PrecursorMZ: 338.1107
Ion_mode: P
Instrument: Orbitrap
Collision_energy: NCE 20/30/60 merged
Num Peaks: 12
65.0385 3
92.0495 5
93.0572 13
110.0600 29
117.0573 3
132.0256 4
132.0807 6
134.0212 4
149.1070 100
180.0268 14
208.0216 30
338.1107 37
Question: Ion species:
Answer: [M+H]+
Question: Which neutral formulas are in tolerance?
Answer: C16H14F3N3O2 (-1.2 ppm), C12H21FN3O3PS (+2.7 ppm), C9H20FNO11 (+4.1 ppm); 39 CHNOPSFCl formulas within 5 ppm
Question: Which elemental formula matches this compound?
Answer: C16H14F3N3O2
Question: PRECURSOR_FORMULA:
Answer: C16H15F3N3O2+
Question: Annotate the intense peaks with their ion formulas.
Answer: 149.1070 C9H13N2+, 134.0212 C5H3F3N+, 132.0807 C9H10N+, 117.0573 C8H7N+, 93.0572 C6H7N+, 92.0495 C6H6N+
Question: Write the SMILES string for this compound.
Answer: O=C(c1cc(C(F)(F)F)c[nH]c1=O)N(Cc1ccccn1)C1CC1
